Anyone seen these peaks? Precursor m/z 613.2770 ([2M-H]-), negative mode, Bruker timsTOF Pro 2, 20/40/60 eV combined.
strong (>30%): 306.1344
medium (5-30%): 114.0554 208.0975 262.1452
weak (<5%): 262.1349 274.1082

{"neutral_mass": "307.1420", "formula": "C16H21NO5", "rdbe": "7", "smiles": "COc1cc(CCC(=O)N2CCC(C(=O)O)C2)cc(OC)c1"}
